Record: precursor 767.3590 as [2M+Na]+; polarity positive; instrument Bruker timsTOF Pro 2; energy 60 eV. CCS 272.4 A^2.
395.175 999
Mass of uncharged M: 372.1849. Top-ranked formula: C21H25FN2O3.
